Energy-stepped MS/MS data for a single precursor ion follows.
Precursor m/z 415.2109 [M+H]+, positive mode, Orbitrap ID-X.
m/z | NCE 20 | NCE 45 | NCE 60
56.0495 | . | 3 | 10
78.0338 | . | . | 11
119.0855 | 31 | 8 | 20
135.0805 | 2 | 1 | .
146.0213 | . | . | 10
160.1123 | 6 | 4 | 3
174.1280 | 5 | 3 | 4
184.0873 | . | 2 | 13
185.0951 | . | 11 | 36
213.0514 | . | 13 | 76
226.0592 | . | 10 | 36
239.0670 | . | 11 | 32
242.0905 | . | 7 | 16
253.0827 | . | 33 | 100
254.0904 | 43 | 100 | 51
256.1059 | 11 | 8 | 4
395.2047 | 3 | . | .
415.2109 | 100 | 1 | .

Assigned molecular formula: C23H25F3N4
Putative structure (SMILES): C1(Cc2nnc3c(C(F)(F)F)c(CN4CCC(c5ccccc5)CC4)ccn23)CC1
